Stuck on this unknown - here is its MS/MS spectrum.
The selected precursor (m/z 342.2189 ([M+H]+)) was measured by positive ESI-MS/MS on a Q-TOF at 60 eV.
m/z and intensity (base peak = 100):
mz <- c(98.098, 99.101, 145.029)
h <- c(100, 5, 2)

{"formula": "C20H27N3O2", "groups": "amide, secondary amine, tertiary amine, benzene ring, piperidine, furan", "smiles": "O=C(NC1CCCN(CC2CCNCC2)C1)c1cc2ccccc2o1"}
